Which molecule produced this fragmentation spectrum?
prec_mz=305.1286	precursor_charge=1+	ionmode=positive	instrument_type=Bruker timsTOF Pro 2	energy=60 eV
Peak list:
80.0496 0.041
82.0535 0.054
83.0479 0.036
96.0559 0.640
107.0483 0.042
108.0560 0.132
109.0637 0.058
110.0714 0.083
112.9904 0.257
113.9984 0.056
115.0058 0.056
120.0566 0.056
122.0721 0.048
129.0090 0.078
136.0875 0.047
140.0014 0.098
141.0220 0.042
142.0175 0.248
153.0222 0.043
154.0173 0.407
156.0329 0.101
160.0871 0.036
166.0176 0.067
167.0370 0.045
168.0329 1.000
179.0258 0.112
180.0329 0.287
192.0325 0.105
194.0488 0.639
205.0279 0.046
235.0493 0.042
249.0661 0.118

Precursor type [M+H]+; M(neutral) = 305.1286 - 1.0073 = 304.1213 Da.
Note: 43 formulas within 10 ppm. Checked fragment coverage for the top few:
C9H14F2N8O2 +1.8 ppm, 92%
C11H20N4O4S +2.6 ppm, 97%
C14H17ClN6 +3.3 ppm, 100%
C12H13FN8O +5.6 ppm, 90%
We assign C14H17ClN6, which fits the MS/MS peaks best (+3.3 ppm; RDBE = 9).
What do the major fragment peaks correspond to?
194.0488 C9H9ClN3+, loss of C5H9N3
180.0329 C8H7ClN3+, loss of C6H11N3
168.0329 C7H7ClN3+, loss of C7H11N3
154.0173 C6H5ClN3+, loss of C8H13N3
96.0559 C4H6N3+, loss of C10H12ClN3
Cleaved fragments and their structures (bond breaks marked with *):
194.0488 *C1CCN(c2ncc(Cl)cn2)CC1
180.0329 *CCN(CC*)c1ncc(Cl)cn1
Everything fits 5-chloro-2-[4-(4-cyclopropyl-4H-1,2,4-triazol-3-yl)piperidin-1-yl]pyrimidine, C14H17ClN6, SMILES n1ncn(C2CC2)c1C1CCN(c2ncc(Cl)cn2)CC1.
